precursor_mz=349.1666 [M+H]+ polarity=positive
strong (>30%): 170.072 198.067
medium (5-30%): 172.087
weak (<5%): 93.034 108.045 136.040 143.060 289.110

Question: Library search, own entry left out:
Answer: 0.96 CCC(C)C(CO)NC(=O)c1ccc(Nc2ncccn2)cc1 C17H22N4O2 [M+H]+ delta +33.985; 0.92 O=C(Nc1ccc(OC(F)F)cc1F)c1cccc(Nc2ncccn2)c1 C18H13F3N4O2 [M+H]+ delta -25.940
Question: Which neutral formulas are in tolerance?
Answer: C13H26F2O8 (-0.7 ppm), C20H20N4O2 (+2.0 ppm), C19H25ClN2O2 (-3.3 ppm), C12H24F4N4OS (-3.9 ppm), C13H25N4O5P (+8.8 ppm); 63 CHNOPSFCl formulas within 10 ppm
Question: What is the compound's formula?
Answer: C20H20N4O2
Question: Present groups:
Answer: amide, aniline nitrogen, benzene ring, pyrimidine
Question: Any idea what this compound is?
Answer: N-[3-(propan-2-yloxy)phenyl]-3-[(pyrimidin-2-yl)amino]benzamide
Question: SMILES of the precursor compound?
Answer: CC(C)Oc1cccc(NC(=O)c2cccc(Nc3ncccn3)c2)c1
Question: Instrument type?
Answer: Bruker timsTOF Pro 2
Question: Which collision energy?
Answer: 40 eV
Question: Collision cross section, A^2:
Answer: 182.7
